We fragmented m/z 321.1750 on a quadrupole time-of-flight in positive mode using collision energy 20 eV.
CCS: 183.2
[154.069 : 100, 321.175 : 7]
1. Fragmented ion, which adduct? [M+H]+
2. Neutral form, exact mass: 320.1671
3. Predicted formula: C16H24N4OS
4. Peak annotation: 154.069 C8H12NS+
5. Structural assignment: Cc1nc(C(C)(C)NC(=O)c2cnn(C(C)(C)C)c2)sc1C
